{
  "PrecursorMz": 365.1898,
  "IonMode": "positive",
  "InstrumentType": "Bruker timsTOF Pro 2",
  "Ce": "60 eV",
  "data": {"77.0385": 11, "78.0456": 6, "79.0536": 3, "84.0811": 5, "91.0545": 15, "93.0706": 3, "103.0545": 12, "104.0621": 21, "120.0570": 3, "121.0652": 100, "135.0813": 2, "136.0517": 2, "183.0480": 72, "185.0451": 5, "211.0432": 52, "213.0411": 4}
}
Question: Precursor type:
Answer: [M+H]+
Question: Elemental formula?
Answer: C19H28N2O3S
Question: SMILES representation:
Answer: C1CC(C2CCCCN2C(=O)c2cc(S(C)(=O)=O)cc(C)c2C)CN1
